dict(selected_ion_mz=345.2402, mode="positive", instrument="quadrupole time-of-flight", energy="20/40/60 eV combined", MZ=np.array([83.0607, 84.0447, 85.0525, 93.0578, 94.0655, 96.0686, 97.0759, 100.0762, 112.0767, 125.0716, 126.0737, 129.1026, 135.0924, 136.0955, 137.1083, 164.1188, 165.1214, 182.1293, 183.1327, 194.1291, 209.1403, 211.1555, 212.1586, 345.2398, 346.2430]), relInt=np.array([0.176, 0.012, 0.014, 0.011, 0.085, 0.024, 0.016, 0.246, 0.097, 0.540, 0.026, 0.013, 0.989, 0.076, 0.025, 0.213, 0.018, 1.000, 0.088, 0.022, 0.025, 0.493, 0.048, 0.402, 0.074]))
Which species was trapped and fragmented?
[M+H]+
Molecular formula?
C18H28N6O
In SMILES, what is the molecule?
n1(C)cncc1C1C(CNC(C)c2cnc(C)nc2C)OCCN1C
